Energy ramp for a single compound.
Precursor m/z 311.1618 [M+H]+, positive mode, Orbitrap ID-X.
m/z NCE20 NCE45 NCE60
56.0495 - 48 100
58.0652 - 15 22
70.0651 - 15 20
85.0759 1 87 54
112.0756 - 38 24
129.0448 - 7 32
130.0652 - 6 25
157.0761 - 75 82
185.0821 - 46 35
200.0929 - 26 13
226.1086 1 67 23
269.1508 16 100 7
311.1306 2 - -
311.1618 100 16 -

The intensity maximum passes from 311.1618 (C16H19N6O+) at low energy to 56.0495 (C3H6N+) at high energy.
Question: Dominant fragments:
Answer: 269.1508 C14H17N6+, 226.1086 C12H12N5+, 200.0929 C10H10N5+, 185.0821 C10H9N4+, 112.0756 C6H10NO+, 85.0759 C4H9N2+, 70.0651 C4H8N+, 58.0652 C3H8N+
Question: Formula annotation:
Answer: C16H18N6O
Question: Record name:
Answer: 1-(4-{3-methyl-[1,2,4]triazolo[3,4-a]phthalazin-6-yl}piperazin-1-yl)ethan-1-one
Question: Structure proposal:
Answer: N1(c2nn3c(C)nnc3c3ccccc23)CCN(C(C)=O)CC1
